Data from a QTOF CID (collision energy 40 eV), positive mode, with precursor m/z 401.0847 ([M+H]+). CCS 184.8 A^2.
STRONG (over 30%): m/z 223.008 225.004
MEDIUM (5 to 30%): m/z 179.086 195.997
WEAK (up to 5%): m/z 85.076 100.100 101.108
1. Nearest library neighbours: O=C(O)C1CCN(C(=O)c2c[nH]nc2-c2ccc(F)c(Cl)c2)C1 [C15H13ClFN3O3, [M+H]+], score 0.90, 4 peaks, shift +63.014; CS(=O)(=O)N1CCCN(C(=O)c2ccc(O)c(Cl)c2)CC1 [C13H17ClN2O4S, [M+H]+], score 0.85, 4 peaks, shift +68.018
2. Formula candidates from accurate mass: C16H18ClFN4O3S (+0.5 ppm), C13H19ClF2N4O4S (-2.3 ppm), C12H11F3N10OS (-4.0 ppm); 232 CHNOPSFCl formulas within 10 ppm
3. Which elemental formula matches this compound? C16H18ClFN4O3S
4. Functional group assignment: amide; sulfonamide; benzene ring; piperazine; pyrazole; aryl fluoride; aryl chloride
5. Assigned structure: N1(S(C)(=O)=O)CCN(C(=O)c2c[nH]nc2-c2ccc(F)c(Cl)c2)CC1C
